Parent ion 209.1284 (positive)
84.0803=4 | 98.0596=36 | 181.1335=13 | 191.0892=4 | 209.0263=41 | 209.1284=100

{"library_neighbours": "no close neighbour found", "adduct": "[M+H-H2O]+", "neutral_mass": "226.1317", "candidate_formulas": "C11H18N2O3 (-0.2 ppm), C9H20F2N2S (+0.7 ppm), C6H19ClN6O (+3.5 ppm)", "formula": "C11H18N2O3", "neutral_losses": "CO (carbon monoxide) to 181.1335", "groups": "carboxylic acid; urea; piperidine; pyrrolidine", "smiles": "C(=O)(N1CCCC1)N1CCCC(C(=O)O)C1", "instrument": "Orbitrap ID-X", "collision_energy": "NCE 20"}
